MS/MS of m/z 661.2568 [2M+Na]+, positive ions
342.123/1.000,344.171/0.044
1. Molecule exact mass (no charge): 319.1332
2. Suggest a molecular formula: C16H18FN3O3
3. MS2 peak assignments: 342.123 C16H18FN3NaO3+
4. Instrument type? Bruker timsTOF Pro 2
5. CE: stepped 20/40/60 eV
6. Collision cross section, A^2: 244.9
